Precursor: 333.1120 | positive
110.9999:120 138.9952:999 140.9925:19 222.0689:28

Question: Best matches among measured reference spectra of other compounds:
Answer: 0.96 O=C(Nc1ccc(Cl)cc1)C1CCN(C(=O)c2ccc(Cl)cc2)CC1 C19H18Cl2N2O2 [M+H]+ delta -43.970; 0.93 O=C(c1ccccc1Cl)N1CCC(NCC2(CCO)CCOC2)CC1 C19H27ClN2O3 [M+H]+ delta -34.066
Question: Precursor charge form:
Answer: [M+H]+
Question: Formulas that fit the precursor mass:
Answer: C16H17ClN4O2 (+2.2 ppm), C11H25O7PS (-3.4 ppm), C9H14ClFN10O (+6.8 ppm); 81 CHNOPSFCl formulas within 10 ppm
Question: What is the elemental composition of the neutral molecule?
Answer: C16H17ClN4O2
Question: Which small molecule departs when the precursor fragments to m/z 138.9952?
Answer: C9H14N4O
Question: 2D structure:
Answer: O=C(Nc1cn[nH]c1)C1CCCN(C(=O)c2ccc(Cl)cc2)C1
Question: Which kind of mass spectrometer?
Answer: Bruker timsTOF Pro 2
Question: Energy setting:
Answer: 40 eV
Question: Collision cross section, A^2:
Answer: 181.7
